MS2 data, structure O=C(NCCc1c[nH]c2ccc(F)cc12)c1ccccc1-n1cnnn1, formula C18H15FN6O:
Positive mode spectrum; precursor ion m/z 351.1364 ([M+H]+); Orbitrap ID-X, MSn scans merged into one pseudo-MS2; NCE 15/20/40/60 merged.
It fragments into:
# m/z  интенсивность  отнесение
90.0337  254  C6H4N+
109.0448  80  C7H6F+
115.0542  189  C9H7+
135.0478  63  C8H6FN+
135.0604  75
145.0396  269
161.0635  96  C10H8FN+
162.0703  999
